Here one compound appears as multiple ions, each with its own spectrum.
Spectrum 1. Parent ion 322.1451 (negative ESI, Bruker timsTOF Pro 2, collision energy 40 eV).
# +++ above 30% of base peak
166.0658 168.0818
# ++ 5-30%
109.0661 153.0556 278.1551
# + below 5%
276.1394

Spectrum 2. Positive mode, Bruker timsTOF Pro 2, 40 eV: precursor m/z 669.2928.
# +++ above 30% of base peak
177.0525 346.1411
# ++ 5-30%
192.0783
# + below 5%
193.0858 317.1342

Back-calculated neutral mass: 323.1524 from 322.1451 as [M-H]-, 323.1518 from 669.2928 as [2M+Na]+.
Formula: C20H21NO3
Fragments: from the [M-H]- precursor, 278.1551 C19H20NO-; 168.0818 C12H10N-; 166.0658 C12H8N-; 153.0556 C8H9O3-; 109.0661 C7H9O-
Smiles: O=C(O)C1CCCCC1C(=O)Nc1ccccc1-c1ccccc1
